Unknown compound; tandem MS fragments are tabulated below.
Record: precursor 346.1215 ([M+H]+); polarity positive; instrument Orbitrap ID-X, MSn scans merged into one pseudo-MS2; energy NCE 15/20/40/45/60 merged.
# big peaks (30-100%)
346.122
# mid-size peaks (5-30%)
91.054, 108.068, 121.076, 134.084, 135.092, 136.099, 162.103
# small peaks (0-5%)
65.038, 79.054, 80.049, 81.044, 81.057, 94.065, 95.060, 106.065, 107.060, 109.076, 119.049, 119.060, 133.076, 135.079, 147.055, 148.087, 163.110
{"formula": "C17H19N3O3S", "smiles": "CC(=O)c1ccc(S(=O)(=O)N2CCn3nc(C4CC4)cc3C2)cc1"}
